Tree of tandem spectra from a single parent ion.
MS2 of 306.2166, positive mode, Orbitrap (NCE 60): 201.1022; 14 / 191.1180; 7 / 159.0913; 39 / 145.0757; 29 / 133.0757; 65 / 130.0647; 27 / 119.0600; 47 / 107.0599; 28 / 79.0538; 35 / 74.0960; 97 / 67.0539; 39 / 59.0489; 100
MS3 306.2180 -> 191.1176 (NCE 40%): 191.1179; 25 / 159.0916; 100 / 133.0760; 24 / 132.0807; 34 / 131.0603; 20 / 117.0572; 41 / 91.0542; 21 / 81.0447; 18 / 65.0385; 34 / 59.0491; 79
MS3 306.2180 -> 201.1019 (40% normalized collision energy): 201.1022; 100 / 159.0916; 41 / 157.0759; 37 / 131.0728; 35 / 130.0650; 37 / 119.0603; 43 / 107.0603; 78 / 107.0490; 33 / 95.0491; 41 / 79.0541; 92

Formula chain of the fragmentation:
C17H28N3O2+ -(C6H13NO)-> C11H15N2O+
C17H28N3O2+ -(C5H15NO)-> C12H13N2O+
Q: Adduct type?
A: [M+H]+
Q: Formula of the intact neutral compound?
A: C17H27N3O2
Q: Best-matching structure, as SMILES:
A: CCN(CC)C(=O)C1C2CCC1(c1ccnn1CCOC)C2
Q: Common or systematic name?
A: N,N-diethyl-1-[1-(2-methoxyethyl)-1H-pyrazol-5-yl]bicyclo[2.1.1]hexane-5-carboxamide
